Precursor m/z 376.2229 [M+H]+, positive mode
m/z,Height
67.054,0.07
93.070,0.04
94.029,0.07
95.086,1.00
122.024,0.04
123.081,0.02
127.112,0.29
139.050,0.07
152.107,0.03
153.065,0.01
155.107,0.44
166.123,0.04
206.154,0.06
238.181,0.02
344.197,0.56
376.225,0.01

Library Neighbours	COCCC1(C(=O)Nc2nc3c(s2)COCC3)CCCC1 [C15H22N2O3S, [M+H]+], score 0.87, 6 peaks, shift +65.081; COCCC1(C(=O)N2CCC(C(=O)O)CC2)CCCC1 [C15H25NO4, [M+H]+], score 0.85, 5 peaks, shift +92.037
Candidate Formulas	C20H29N3O4 (-0.5 ppm), C11H28F3N9S (+4.2 ppm), C19H32F2NO2P (+4.7 ppm), C23H28F3N (-4.7 ppm), C16H33N5OS2 (+7.9 ppm); 38 CHNOPSFCl formulas within 10 ppm
Formula	C20H29N3O4
Smiles	COCCC1(C(=O)N2CCC(Oc3ccnc(C(N)=O)c3)CC2)CCCC1
Name	4-({1-[1-(2-methoxyethyl)cyclopentanecarbonyl]piperidin-4-yl}oxy)pyridine-2-carboxamide
Instrument	Bruker timsTOF Pro 2
Collision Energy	20/40/60 eV combined
Ccs	187.4
